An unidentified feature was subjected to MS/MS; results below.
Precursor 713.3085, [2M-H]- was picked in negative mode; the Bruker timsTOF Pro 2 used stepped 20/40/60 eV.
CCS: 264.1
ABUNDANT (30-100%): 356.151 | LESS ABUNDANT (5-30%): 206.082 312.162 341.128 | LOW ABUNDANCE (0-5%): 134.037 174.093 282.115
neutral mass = 357.1576
precursor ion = C40H45N2O10-
formula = C20H23NO5
groups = carboxylic acid; amide; methoxy; benzene ring
smiles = COc1ccc(OC)c(C(C)NC(=O)CCc2ccc(C(=O)O)cc2)c1
